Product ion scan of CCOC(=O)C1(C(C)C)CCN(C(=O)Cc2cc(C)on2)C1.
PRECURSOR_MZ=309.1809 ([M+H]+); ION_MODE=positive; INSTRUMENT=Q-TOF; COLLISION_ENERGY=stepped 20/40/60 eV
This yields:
# ProductMz,norm. int.,label
83.0868,0.08,C6H11+
95.0865,0.03,C7H11+
96.0456,0.12,C5H6NO+
112.1131,0.75,C7H14N+
124.0400,0.06,C6H6NO2+
140.1078,0.02,C8H14NO+
186.1498,0.06,C10H20NO2+
235.1454,1.00,C13H19N2O2+
309.1816,0.70,C16H25N2O4+
